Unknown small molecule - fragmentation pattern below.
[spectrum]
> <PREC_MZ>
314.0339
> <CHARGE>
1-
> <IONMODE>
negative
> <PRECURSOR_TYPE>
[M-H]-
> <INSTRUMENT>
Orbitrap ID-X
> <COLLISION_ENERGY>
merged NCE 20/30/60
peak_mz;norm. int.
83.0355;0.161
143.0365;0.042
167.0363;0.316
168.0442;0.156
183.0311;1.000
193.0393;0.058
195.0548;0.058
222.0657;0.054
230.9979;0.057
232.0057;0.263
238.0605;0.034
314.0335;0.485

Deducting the [M-H]- adduct from the precursor gives 314.0339 + 1.0073 = 315.0412 Da.
We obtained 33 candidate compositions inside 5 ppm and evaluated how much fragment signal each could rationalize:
C12H13NO7S -0.3 ppm, 83%
C14H10N3O4P +0.9 ppm, 93%
C13H14FNO3S2 +4.0 ppm, 83%
C13H9N5O3S -4.6 ppm, 100%
Assigning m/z 83.0355 as C2H3N4- works for C13H9N5O3S; the same peak has no subformula in C14H10N3O4P.
Record: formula C13H9N5O3S; mass accuracy -4.6 ppm; RDBE 12; chosen by fragment support.
Fragment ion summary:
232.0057 C11H6NO3S-, loss of C2H2N4
83.0355 C2H3N4-, loss of C11H5NO3S
All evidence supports C13H9N5O3S with the connectivity O=C1Nc2ccc(S(=O)(=O)Nc3ncn[nH]3)c3cccc1c23.
